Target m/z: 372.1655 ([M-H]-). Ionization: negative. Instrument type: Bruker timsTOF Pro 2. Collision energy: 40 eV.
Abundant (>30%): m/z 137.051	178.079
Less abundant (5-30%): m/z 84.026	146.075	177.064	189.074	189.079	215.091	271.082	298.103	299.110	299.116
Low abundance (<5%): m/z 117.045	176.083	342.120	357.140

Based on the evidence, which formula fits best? C16H22F3N5O2. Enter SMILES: Cc1c(C(C)c2nc(C(C)(C)NC(C)=O)no2)c(C)nn1CC(F)(F)F.
